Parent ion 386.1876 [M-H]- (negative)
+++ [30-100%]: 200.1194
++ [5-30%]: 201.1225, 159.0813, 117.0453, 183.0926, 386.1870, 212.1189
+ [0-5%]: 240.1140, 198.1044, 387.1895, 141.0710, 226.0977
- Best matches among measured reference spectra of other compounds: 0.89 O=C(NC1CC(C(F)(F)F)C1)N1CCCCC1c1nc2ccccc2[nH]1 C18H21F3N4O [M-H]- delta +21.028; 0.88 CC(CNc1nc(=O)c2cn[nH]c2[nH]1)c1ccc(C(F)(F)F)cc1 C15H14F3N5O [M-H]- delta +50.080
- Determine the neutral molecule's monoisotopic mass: 387.1947
- Formulas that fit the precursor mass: C24H25N3O2 (+0.5 ppm), C10H30N9O3PS (+4.9 ppm), C18H36Cl2FNS (+5.0 ppm), C21H29N3O2S (-8.2 ppm); 72 CHNOPSFCl formulas within 10 ppm
- what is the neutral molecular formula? C24H25N3O2
- Propose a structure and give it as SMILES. O=C(C1CC12CCOc1ccccc12)N1CCCCC1c1nc2ccccc2[nH]1
- Name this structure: 2-[1-({2,3-dihydrospiro[1-benzopyran-4,1'-cyclopropan]-3'-yl}carbonyl)piperidin-2-yl]-1H-1,3-benzodiazole
- MS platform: Bruker timsTOF Pro 2
- Which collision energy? 40 eV
- CCS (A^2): 198.4
